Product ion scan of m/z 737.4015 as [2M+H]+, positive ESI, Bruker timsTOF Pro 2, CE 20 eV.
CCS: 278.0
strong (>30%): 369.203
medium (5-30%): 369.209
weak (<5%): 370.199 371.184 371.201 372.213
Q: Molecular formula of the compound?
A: C19H24N6O2
